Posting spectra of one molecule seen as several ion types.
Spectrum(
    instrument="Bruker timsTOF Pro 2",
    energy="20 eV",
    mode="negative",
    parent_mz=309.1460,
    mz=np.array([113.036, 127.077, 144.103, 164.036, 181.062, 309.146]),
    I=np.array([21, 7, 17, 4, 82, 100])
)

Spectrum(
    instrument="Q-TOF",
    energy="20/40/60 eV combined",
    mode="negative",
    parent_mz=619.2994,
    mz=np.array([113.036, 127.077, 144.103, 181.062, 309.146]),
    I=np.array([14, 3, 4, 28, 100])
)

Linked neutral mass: 310.1533 from 309.1460 as [M-H]-; 310.1533 from 619.2994 as [2M-H]-
Neutral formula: C15H22N2O5
Which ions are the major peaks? from the [M-H]- precursor, 181.062 C8H9N2O3-; 164.036 C8H6NO3-; 144.103 C7H14NO2-; 127.077 C7H11O2-; 113.036 C4H5N2O2-
Candidate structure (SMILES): CC(C)CC(CNC(=O)C(C)NC(=O)c1ccco1)C(=O)O
